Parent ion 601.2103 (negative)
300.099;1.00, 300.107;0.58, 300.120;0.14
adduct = [2M-H]-
formula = C12H19N3O4S
instrument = Bruker timsTOF Pro 2
collision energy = 20 eV
ccs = 226.7
